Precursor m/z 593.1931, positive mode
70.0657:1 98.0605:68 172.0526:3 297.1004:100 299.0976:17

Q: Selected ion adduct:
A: [2M+H]+
Q: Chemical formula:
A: C14H17ClN2O3
Q: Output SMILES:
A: Clc1cc(NC(=O)C2CCCC(=O)N2)ccc1OCC
Q: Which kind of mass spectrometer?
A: Bruker timsTOF Pro 2
Q: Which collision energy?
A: stepped 20/40/60 eV
Q: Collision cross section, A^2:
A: 231.7
